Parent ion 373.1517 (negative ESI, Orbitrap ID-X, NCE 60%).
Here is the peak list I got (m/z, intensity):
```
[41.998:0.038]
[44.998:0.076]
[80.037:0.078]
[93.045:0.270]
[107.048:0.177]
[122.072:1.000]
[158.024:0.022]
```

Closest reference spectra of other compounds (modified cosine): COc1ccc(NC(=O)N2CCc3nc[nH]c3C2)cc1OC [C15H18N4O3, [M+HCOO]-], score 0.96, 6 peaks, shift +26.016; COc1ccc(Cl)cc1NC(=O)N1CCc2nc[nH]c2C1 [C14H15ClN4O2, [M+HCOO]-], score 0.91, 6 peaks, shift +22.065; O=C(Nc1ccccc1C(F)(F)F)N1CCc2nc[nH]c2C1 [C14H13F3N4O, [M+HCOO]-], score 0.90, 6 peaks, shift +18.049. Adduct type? [M+HCOO]-. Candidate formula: C17H20N4O3. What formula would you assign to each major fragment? 107.048 C5H5N3-, 93.045 C5H5N2-, 80.037 C4H4N2-, 44.998 CHO2-, 41.998 CNO-. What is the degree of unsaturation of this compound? 10. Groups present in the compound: ester, urea, benzene ring, imidazole. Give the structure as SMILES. CCOC(=O)Cc1ccc(NC(=O)N2CCc3nc[nH]c3C2)cc1. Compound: ETHYL 2-[4-({1H,4H,5H,6H,7H-IMIDAZO[4,5-C]PYRIDINE-5-CARBONYL}AMINO)PHENYL]ACETATE.
